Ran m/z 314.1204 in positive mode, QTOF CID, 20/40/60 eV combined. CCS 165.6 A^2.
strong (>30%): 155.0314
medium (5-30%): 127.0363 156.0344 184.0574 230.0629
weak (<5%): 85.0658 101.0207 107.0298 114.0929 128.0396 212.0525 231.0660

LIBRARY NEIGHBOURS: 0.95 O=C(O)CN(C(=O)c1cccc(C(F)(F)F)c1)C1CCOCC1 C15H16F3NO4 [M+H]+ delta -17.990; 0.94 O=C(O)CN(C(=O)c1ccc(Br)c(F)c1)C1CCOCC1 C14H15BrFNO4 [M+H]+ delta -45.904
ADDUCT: [M+H]+
NEUTRAL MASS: 313.1126
FORMULA: C15H17F2NO4
SMILES: Cc1cc(F)c(C(=O)N(CC(=O)O)C2CCOCC2)cc1F
NAME: 2-[1-(2,5-difluoro-4-methylphenyl)-N-(oxan-4-yl)formamido]acetic acid
